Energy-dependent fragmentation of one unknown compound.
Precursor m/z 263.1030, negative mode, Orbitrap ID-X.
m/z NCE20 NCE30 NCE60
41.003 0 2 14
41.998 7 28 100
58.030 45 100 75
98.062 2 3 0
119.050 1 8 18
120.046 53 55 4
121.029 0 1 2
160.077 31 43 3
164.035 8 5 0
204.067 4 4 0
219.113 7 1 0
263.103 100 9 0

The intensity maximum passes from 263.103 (C13H15N2O4-) at low energy to 41.998 (CNO-) at high energy.
ADDUCT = [M-H]-
FORMULA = C13H16N2O4
SMILES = CC(C)(CC(N)=O)NC(=O)c1ccc(C(=O)O)cc1
